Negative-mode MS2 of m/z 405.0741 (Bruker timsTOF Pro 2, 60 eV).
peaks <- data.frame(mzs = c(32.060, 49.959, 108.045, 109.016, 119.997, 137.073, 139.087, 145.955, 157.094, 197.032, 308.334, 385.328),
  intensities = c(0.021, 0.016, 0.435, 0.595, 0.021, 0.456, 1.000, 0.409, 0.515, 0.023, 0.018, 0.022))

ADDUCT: [M+HCOO]-
NEUTRAL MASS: 360.0756
CANDIDATE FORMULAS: C14H18Cl2N4O3 (+0.8 ppm), C12H14ClFN6O4 (+2.7 ppm), C11H18ClFN2O8 (+6.5 ppm), C17H13F5O3 (-7.2 ppm); 139 CHNOPSFCl formulas within 10 ppm
FORMULA: C14H18Cl2N4O3
SMILES: c1(Cl)cncc(Cl)c1CNC(=O)N1CC(O)C(CC(=O)NC)C1
